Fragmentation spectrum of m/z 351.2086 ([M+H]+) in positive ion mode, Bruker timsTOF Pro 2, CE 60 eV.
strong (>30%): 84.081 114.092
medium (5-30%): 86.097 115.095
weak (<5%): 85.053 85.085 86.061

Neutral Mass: 350.2006
Precursor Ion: C19H28FN2O3+
Fragments: 114.092 C6H12NO+, 86.097 C5H12N+, 86.061 C4H8NO+, 84.081 C5H10N+
Diagnostic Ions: 84.081 = tetrahydropyridinium (piperidine type)
Formula: C19H27FN2O3
Rdbe: 7
Groups: amide, alcohol, tertiary amine, benzene ring, piperidine, morpholine, aryl fluoride
Smiles: CCN1CCOCC1C(=O)N1CCC(O)(Cc2cccc(F)c2)CC1
Name: 1-(4-ethylmorpholine-3-carbonyl)-4-[(3-fluorophenyl)methyl]piperidin-4-ol
